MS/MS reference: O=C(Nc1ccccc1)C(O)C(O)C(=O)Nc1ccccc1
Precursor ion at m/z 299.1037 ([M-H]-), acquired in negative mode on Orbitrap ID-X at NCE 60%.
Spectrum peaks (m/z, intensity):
44.9976 6
59.0132 20
87.0081 7
92.0499 100
102.0343 2
120.0448 21
148.0396 36
162.0551 8
